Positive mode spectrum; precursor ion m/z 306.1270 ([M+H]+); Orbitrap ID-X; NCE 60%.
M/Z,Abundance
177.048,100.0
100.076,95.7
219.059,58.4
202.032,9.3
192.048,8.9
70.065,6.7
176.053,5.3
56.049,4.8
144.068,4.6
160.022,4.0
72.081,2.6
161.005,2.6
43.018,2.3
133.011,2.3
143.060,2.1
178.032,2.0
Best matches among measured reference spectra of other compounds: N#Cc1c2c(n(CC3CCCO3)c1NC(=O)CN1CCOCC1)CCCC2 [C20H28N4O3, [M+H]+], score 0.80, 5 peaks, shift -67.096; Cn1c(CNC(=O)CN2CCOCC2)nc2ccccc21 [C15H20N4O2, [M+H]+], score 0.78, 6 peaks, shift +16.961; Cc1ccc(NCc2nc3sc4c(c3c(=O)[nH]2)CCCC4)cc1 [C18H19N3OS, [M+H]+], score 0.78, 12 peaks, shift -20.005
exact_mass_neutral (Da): 305.1198
What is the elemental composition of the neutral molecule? C15H19N3O2S
Interpreted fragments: 219.059 C11H11N2OS+, 177.048 C9H9N2S+, 100.076 C5H10NO+
What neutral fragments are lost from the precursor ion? C4H9NO (morpholine) to 219.059
Is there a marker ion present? 100.076 = methylene-morpholinium
Annotated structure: O=c1[nH]c(CN2CCOCC2)nc2sc3c(c12)CCCC3
